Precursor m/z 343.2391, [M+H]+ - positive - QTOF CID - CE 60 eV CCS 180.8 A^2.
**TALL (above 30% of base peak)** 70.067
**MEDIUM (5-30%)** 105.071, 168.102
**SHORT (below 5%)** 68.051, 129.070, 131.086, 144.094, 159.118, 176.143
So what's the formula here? C21H30N2O2. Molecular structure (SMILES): CCCC(=O)N1CCCC1C(=O)N1CCCC1Cc1ccc(C)cc1.
